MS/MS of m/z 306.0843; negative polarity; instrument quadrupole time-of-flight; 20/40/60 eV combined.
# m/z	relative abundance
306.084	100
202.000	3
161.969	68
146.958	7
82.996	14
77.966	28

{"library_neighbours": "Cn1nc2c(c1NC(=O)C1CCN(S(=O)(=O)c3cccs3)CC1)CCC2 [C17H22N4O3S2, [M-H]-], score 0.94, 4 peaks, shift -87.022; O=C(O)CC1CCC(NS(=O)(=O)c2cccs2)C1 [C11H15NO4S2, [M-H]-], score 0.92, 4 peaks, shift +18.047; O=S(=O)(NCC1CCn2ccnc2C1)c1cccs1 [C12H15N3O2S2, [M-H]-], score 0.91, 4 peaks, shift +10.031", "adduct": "[M-H]-", "candidate_formulas": "C12H21NO4S2 (+1.2 ppm), C9H17ClF3N3O3 (+1.7 ppm), C7H13F4N5O4 (+3.9 ppm), C8H14F5N5S (+8.4 ppm); 48 CHNOPSFCl formulas within 10 ppm", "formula": "C12H21NO4S2", "precursor_ion": "C12H20NO4S2-", "fragments": "161.969 C4H4NO2S2-, 146.958 C4H3O2S2-, 82.996 C4H3S-, 77.966 NO2S-", "rdbe": "3", "smiles": "CC(C)(C)C(O)CC(CO)NS(=O)(=O)c1cccs1", "name": "N-(1,4-dihydroxy-5,5-dimethylhexan-2-yl)thiophene-2-sulfonamide"}
